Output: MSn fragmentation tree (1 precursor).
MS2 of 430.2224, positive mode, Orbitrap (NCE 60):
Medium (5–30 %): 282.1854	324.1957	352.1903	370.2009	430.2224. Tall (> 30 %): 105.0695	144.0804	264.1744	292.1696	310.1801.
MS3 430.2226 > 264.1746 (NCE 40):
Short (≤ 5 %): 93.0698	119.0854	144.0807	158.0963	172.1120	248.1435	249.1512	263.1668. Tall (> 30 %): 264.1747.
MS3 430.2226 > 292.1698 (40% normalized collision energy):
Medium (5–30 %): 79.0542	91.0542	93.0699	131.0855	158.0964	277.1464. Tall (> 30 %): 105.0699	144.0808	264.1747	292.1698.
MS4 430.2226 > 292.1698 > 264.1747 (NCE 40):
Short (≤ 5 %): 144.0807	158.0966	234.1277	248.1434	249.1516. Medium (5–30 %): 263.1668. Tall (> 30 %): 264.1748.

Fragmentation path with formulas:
C24H32NO6+ -(C5H10O6)-> C19H22N+
C24H32NO6+ -(C4H10O5)-> C20H22NO+ -(CO)-> C19H22N+
How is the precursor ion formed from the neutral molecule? [M+H]+
Candidate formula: C24H31NO6
What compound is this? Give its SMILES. O(C(C)=O)C1CC2(C)CN3C4CC56CC(=C)C7C(O)C5C(C1)(C42)C3C6(O)C7OC(C)=O
Proposed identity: Guan-fu base A
